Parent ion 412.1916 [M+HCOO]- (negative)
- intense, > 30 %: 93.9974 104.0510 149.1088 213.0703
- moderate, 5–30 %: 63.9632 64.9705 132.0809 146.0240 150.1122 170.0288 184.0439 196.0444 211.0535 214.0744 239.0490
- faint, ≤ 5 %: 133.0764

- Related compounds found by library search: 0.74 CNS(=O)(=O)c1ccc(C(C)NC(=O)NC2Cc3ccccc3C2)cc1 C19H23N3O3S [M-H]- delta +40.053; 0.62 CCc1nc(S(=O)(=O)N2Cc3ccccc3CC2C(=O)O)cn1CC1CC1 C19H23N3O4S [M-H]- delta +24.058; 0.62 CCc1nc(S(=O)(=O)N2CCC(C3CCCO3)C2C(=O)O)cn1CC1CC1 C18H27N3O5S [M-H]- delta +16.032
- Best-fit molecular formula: C18H29N3O3S
- Which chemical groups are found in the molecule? sulfonamide; urea; benzene ring
- Identity: 1-(4,4-dimethylcyclohexyl)-3-{1-[3-(methylsulfamoyl)phenyl]ethyl}urea
- Suggested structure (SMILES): CNS(=O)(=O)c1cccc(C(C)NC(=O)NC2CCC(C)(C)CC2)c1
- Which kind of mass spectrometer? Bruker timsTOF Pro 2
- Collision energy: 60 eV
- Collision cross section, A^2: 199.8
